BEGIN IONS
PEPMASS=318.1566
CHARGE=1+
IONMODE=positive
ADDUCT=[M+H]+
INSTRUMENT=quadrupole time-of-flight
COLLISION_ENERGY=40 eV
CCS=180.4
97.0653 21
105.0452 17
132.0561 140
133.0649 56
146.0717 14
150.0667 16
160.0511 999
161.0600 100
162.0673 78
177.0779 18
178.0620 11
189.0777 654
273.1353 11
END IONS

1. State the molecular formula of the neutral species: C15H19N5O3
2. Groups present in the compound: amide; pyridine; pyrazole
3. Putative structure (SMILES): Cc1[nH]nc2ncc(C(=O)NCC3(C(N)=O)CCOCC3)cc12
